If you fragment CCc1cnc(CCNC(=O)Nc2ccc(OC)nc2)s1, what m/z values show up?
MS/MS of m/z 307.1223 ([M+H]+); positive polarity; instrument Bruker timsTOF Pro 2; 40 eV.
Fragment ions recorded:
151.0510 100, 140.0535 66, 128.0535 51, 136.0271 26, 183.0593 19, 119.0246 10, 157.0795 8, 125.0713 8, 87.0265 8, 123.0559 5, 125.0301 4, 142.0487 4, 110.0476 4, 127.0458 3, 130.0504 3, 108.0328 3
